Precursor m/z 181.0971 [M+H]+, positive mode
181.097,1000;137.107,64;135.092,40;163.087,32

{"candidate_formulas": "C9H12N2O2 (-0.3 ppm), C4H13ClN6 (+4.5 ppm)", "formula": "C9H12N2O2", "rdbe": "5", "smiles": "CC1CCn2ncc(C(=O)O)c2C1", "instrument": "Orbitrap ID-X", "collision_energy": "NCE 20%"}
